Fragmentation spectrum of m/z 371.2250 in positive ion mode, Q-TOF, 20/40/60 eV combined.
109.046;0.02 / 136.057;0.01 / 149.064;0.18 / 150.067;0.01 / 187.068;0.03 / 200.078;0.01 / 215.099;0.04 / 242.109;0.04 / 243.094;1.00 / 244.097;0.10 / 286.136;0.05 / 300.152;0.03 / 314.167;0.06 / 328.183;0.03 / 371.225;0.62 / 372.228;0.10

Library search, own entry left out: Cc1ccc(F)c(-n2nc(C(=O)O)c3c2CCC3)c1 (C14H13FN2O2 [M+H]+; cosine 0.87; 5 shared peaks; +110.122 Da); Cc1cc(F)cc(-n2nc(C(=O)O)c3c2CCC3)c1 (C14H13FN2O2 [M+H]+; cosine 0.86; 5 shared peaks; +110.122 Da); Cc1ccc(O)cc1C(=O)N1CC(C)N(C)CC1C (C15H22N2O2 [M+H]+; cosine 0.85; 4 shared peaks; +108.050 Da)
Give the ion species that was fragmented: [M+H]+
Possible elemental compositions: C18H36F2OS2 (+0.4 ppm), C15H35ClN4O2S (+2.2 ppm), C21H27FN4O (+2.3 ppm), C17H35FO5S (-3.2 ppm), C21H30N4S (-3.8 ppm); 46 CHNOPSFCl formulas within 10 ppm
What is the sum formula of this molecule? C21H27FN4O
Which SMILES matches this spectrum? CCN1CCN(C(=O)c2nn(-c3cc(C)ccc3F)c3c2CCC3)C(C)C1
